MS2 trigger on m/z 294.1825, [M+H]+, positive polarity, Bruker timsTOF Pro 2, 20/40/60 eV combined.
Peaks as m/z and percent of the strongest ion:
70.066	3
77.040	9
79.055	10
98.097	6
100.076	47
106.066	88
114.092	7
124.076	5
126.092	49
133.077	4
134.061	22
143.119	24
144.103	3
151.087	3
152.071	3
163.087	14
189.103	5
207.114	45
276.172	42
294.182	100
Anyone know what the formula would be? C15H23N3O3. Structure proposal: N(CC(O)CN1CCOCC1)C(=O)c1cc(CC)ccn1.
